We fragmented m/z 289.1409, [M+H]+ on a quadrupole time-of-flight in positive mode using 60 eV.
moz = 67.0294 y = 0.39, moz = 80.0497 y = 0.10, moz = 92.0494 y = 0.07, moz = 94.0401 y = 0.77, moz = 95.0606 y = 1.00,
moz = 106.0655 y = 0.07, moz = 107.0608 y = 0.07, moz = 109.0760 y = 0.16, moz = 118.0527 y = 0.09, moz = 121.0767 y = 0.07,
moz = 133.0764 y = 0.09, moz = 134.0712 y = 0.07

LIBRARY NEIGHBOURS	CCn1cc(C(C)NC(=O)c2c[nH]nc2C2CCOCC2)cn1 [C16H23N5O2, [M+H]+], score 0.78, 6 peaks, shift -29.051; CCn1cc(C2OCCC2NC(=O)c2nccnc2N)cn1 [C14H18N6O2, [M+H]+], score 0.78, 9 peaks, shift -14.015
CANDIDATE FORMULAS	C13H16N6O2 (+0.5 ppm), C10H17FN6O3 (-3.4 ppm), C8H16F4N6O (+5.0 ppm), C15H25ClOS (+7.5 ppm), C11H15F3N6 (+9.0 ppm); 29 CHNOPSFCl formulas within 10 ppm
FORMULA	C13H16N6O2
FRAGMENTS	109.0760 C6H9N2+; 95.0606 C5H7N2+; 94.0401 C4H4N3+; 80.0497 C5H6N+; 67.0294 C3H3N2+
NAME	3-amino-N-[(2R,3S)-2-(1-methyl-1H-pyrazol-4-yl)oxolan-3-yl]pyrazine-2-carboxamide
SMILES	Cn1cc(C2OCCC2NC(=O)c2nccnc2N)cn1
